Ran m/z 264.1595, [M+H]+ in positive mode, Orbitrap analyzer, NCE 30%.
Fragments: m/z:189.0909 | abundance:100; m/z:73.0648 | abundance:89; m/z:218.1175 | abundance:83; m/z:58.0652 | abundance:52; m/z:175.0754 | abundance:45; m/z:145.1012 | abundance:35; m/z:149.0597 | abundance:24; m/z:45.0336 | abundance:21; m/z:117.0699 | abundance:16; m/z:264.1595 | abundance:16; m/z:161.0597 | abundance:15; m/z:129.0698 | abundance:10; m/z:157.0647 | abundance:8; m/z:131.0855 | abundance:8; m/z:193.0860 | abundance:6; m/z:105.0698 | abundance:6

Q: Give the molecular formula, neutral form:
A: C15H21NO3
Q: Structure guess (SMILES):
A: CCOC1CCNC(c2ccc(C(=O)OC)cc2)C1
